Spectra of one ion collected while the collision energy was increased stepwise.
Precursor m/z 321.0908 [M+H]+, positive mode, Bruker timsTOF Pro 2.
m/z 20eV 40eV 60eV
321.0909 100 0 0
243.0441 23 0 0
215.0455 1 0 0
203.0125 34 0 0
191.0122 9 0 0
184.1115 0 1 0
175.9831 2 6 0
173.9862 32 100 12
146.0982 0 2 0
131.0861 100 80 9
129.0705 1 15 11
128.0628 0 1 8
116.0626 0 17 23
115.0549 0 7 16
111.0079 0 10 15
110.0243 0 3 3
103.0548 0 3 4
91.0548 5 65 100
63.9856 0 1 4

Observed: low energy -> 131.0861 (C10H11+) base peak; high energy -> 91.0548 (C7H7+) base peak.
Fragments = 243.0441 C9H11N2O4S+, 173.9862 C5H4NO4S+, 131.0861 C10H11+, 129.0705 C10H9+, 116.0626 C9H8+, 115.0549 C9H7+, 91.0548 C7H7+
Formula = C15H16N2O4S
Smiles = NS(=O)(=O)c1ccc(C(=O)N2CCCC2c2ccccc2)o1
